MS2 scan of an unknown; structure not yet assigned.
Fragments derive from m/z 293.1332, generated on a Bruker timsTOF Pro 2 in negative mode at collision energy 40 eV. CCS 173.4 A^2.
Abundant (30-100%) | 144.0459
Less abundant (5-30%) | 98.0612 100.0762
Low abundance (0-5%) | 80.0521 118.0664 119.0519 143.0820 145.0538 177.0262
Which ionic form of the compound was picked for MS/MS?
[M-H]-
What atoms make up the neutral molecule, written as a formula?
C15H22N2O2S
Candidate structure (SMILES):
C1CCN(C(=O)NCc2cccc(CSC)c2)C1CO
What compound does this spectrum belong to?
(2S)-2-(hydroxymethyl)-N-({3-[(methylsulfanyl)methyl]phenyl}methyl)pyrrolidine-1-carboxamide
